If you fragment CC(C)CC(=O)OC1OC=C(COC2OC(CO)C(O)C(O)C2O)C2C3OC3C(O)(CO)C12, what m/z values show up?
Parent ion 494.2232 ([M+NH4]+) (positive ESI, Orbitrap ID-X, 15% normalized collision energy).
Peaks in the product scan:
**high** 195.0650
**mid** 149.0593 / 177.0546 / 212.0918 / 213.0759 / 392.1551
**low** 121.0646 / 165.0544 / 167.0699 / 194.0811 / 197.0804 / 357.1177
